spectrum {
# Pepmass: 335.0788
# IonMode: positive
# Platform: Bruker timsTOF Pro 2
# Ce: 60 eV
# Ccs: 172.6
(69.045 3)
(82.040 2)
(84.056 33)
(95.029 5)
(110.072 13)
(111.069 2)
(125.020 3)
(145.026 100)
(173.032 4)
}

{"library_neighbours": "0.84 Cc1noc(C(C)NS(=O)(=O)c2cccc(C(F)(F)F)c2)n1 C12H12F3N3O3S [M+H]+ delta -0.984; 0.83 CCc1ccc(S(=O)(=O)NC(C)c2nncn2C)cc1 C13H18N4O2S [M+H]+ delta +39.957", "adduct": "[M+H]+", "neutral_mass": "334.0711", "formula": "C12H13F3N4O2S", "precursor_ion": "C12H14F3N4O2S+", "fragments": "145.026 C7H4F3+, 110.072 C5H8N3+, 84.056 C3H6N3+", "groups": "sulfonamide, benzene ring, trifluoromethyl", "smiles": "CC(NS(=O)(=O)c1ccc(C(F)(F)F)cc1)c1nncn1C"}
